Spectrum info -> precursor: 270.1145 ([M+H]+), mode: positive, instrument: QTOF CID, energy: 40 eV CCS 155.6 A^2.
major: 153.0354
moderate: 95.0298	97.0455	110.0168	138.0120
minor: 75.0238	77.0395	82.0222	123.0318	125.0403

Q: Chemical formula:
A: C13H16FNO4
Q: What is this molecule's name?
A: methyl 2-[(5-fluoro-2-methoxyphenyl)formamido]-2-methylpropanoate
Q: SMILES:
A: COC(=O)C(C)(C)NC(=O)c1cc(F)ccc1OC
